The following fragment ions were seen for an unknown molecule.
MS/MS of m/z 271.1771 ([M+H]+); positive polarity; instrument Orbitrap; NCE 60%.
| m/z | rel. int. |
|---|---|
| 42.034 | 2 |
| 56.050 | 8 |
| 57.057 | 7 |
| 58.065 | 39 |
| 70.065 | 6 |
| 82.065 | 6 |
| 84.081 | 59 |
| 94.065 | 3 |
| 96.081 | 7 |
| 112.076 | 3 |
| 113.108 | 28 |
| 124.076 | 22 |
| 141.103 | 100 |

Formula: C12H22N4O3
Smiles: CC(C)NC(=O)NC(=O)C(C)N(C)C1CCNC1=O
Name: 1-{2-[methyl(2-oxopyrrolidin-3-yl)amino]propanoyl}-3-(propan-2-yl)urea
